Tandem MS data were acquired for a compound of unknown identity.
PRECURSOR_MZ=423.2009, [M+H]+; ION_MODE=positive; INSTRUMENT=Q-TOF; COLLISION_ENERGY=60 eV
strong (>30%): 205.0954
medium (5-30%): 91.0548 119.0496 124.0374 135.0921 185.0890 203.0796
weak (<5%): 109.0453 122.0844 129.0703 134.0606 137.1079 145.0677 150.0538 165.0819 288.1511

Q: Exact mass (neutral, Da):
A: 422.1930
Q: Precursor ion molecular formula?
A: C21H26F3N4O2+
Q: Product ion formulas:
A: 205.0954 C9H12F3N2+; 203.0796 C9H10F3N2+; 185.0890 C9H11F2N2+; 135.0921 C8H11N2+; 119.0496 C8H7O+
Q: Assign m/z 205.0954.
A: C9H12F3N2+
Q: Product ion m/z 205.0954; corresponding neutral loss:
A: C12H14N2O2
Q: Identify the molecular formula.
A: C21H25F3N4O2
Q: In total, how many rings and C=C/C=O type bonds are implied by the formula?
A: 10
Q: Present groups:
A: amide, benzene ring, pyrazole, trifluoromethyl
Q: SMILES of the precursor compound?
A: Cc1nn(CC(F)(F)F)c(C)c1C(C)C(=O)NCc1cccc(C(=O)NC2CC2)c1
